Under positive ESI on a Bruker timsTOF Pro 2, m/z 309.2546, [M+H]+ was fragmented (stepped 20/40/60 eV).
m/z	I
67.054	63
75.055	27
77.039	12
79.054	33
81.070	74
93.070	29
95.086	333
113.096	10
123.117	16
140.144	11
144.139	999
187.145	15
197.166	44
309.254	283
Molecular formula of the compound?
C18H32N2O2
Structure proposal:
CN(C(=O)NC1CCCC(C2CC2)C1)C1CCC(CO)CC1
Record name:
1-(3-cyclopropylcyclohexyl)-3-[4-(hydroxymethyl)cyclohexyl]-3-methylurea
